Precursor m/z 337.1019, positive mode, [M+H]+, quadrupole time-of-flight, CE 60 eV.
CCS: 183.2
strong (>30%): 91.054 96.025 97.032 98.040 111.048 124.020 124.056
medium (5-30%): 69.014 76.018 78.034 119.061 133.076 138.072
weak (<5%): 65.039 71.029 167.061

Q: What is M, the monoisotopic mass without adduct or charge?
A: 336.0944
Q: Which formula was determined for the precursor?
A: C16H18FN2O3S+
Q: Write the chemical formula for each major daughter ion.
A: 133.076 C8H9N2+, 124.020 C6H3FNO+, 98.040 C5H5FN+, 96.025 C5H3FN+, 91.054 C7H7+
Q: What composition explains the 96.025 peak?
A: C5H3FN+
Q: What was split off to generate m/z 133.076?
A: C8H9FO3S
Q: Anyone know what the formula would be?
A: C16H17FN2O3S
Q: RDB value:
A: 9
Q: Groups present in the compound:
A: amide; benzene ring; pyridine; aryl fluoride
Q: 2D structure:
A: Cc1ccc(S(=O)(=O)CC(C)NC(=O)c2ccncc2F)cc1
